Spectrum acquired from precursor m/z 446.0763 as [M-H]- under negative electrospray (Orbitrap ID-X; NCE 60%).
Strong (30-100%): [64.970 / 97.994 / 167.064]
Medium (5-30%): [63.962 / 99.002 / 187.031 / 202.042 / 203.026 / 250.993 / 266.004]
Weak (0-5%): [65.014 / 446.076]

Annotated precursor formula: C21H21ClN3O2S2-. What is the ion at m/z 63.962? O2S-. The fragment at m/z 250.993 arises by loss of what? C9H13N3S. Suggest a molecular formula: C21H22ClN3O2S2. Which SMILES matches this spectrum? N1(c2nccs2)CCCC(CNS(=O)(=O)c2cccc(-c3ccc(Cl)cc3)c2)C1.
